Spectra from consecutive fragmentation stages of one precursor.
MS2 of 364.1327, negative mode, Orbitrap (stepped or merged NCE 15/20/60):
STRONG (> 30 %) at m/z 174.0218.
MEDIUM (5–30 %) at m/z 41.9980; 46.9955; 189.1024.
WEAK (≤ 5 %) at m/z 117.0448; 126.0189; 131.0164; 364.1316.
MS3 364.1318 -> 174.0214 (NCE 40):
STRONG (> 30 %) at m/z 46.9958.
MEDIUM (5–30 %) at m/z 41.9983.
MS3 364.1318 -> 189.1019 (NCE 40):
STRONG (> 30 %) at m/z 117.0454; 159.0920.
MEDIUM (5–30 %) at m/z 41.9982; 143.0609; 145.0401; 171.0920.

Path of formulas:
C17H22N3O4S- -(C6H9NO3S)-> C11H13N2O-
1. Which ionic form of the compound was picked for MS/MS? [M-H]-
2. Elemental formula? C17H23N3O4S
3. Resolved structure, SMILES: c12ccccc1NC(=O)C(C(C)C)N2C(=O)NC(CCSC)C(=O)O
